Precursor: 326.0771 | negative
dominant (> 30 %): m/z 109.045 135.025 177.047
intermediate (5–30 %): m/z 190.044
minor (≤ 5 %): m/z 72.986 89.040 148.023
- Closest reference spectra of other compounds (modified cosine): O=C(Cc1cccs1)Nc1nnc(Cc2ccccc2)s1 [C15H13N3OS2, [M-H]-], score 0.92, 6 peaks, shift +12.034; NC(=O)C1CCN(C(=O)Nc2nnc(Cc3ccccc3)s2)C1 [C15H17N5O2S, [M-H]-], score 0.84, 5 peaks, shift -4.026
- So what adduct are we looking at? [M-H]-
- Which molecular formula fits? C17H14FN3OS
- Which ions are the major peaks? 190.044 C9H8N3S-, 135.025 C8H4FO-, 109.045 C7H6F-
- Neutral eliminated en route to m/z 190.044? C8H5FO
- Structure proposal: Fc1cccc(CC(=O)Nc2nnc(Cc3ccccc3)s2)c1
- Instrument: Bruker timsTOF Pro 2
- Energy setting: 40 eV
- Collision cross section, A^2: 183.4
